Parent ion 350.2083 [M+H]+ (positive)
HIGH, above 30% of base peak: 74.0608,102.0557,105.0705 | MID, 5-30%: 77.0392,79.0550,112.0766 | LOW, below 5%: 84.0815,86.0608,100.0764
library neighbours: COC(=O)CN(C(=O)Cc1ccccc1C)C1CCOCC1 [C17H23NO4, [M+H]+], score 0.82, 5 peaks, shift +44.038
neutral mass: 349.2002
formula: C18H27N3O4
precursor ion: C18H28N3O4+
rdbe: 7
smiles: Cc1cccc(CNC(=O)CN2CCOC(CN(C)CC(=O)O)C2)c1
instrument: Bruker timsTOF Pro 2
collision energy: 60 eV
ccs: 183.0
